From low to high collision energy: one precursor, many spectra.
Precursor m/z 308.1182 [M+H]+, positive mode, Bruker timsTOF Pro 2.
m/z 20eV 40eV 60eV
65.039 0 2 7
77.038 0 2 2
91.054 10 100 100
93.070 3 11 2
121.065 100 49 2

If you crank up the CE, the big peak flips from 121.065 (C8H9O+) to 91.054 (C7H7+).
Elemental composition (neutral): C13H17N5O2S
SMILES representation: COc1ccccc1CN(C)C(=O)CSc1nnnn1C
